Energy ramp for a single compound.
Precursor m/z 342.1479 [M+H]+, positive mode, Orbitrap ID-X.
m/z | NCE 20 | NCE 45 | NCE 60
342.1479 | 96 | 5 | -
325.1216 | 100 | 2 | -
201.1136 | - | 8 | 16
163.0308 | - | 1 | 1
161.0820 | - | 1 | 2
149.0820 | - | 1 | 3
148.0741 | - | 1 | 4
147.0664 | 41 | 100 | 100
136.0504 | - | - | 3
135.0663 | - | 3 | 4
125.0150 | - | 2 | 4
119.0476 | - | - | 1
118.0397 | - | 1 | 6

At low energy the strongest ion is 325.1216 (C18H18ClN4+), but at high energy 147.0664 (C7H7N4+) outgrows it.
FRAGMENTS: 325.1216 C18H18ClN4+, 201.1136 C11H13N4+, 147.0664 C7H7N4+
FORMULA: C18H20ClN5
SMILES: NC1(Cc2ccc(Cl)cc2)CCN(c2ncnc3[nH]ccc23)CC1
